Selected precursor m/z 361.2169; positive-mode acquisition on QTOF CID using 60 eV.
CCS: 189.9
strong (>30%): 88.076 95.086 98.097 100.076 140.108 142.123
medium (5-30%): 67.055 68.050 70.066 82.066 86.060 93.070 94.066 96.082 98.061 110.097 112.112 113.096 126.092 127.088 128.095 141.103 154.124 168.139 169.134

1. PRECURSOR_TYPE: [M+H]+
2. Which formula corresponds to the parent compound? C17H32N2O4S
3. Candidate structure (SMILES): CCC1CN(S(=O)(=O)CCC2CCOCC2)CC1N1CCOCC1
